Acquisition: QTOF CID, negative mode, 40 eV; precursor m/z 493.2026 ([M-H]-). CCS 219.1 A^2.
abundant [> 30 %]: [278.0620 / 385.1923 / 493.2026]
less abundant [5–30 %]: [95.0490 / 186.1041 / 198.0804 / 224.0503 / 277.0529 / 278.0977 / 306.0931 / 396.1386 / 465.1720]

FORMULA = C25H30N6O3S
SMILES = CCn1c(CCC(=O)Nc2cc(C)nn2Cc2ccccc2)nc2cc(S(=O)(=O)N(C)C)ccc21
